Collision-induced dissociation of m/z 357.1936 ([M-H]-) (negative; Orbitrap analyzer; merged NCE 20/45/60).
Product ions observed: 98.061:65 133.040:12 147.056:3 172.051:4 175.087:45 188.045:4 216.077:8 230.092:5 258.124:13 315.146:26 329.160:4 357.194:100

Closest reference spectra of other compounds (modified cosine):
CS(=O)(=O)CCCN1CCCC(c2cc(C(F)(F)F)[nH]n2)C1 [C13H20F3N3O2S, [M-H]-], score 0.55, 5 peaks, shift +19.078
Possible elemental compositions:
C19H26N4O3 (+1.1 ppm), C16H30ClF3N2O (+2.8 ppm), C17H31N2O4P (-3.5 ppm); 22 CHNOPSFCl formulas within 5 ppm
Chemical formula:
C19H26N4O3
Ion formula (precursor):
C19H25N4O3-
Compute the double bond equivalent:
9
Give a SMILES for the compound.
C(=O)(NCC(C)N1CCCCC1=O)c1ccc2c(c1)NC(=O)CCN2C
What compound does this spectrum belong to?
1-methyl-4-oxo-N-[2-(2-oxopiperidin-1-yl)propyl]-2,3,4,5-tetrahydro-1H-1,5-benzodiazepine-7-carboxamide
